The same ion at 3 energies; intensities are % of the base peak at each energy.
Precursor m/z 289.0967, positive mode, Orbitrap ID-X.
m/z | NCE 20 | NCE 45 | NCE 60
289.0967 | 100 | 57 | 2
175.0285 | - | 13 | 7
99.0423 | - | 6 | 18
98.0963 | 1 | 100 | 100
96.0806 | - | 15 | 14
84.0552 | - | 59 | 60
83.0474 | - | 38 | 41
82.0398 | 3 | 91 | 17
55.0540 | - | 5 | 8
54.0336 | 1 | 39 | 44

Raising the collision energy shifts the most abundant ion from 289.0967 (C10H17N4O4S+) to 98.0963 (C6H12N+).
1. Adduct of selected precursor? [M+H]+
2. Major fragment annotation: 175.0285 C4H7N4O2S+; 98.0963 C6H12N+; 96.0806 C6H10N+; 84.0552 C3H6N3+; 83.0474 C3H5N3+; 82.0398 C3H4N3+; 54.0336 C3H4N+
3. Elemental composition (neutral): C10H16N4O4S
4. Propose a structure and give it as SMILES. Cn1nncc1S(=O)(=O)N1CCC(C)(C)C1C(=O)O
